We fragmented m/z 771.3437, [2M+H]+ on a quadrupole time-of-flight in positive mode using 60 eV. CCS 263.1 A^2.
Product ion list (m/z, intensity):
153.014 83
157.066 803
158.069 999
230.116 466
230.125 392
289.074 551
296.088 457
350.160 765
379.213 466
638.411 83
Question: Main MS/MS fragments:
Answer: 230.116 C14H16NO2+; 157.066 C11H9O+
Question: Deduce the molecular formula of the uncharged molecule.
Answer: C25H23NO3
Question: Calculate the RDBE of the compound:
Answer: 15
Question: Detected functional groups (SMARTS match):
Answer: carboxylic acid, amide, benzene ring
Question: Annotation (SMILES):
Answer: O=C(O)C(CNC(=O)C1C2Cc3ccccc3C21)Cc1ccc2ccccc2c1
